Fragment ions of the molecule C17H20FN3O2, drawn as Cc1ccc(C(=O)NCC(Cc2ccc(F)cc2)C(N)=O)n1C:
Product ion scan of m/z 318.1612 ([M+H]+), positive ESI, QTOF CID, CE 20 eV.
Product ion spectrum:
96.0815:6 122.0607:100 151.0875:4 163.0560:2 206.0623:4 223.0889:5 301.1354:34
Ion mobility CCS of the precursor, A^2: 175.4
